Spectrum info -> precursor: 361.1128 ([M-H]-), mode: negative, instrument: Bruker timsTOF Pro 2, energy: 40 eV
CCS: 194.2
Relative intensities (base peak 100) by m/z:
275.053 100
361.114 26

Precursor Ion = C19H19ClFN2O2-
Formula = C19H20ClFN2O2
Groups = amide; tertiary amine; benzene ring; morpholine; aryl fluoride; aryl chloride
Name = N-{3-chloro-4-[(morpholin-4-yl)methyl]phenyl}-4-fluoro-3-methylbenzamide
Smiles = Cc1cc(C(=O)Nc2ccc(CN3CCOCC3)c(Cl)c2)ccc1F
